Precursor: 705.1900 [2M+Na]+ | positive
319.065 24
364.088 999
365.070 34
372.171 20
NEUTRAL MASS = 341.0987
FORMULA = C15H14F3N3O3
FRAGMENTS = 364.088 C15H14F3N3NaO3+
RDBE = 9
INSTRUMENT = Bruker timsTOF Pro 2
COLLISION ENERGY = 40 eV
CCS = 253.2
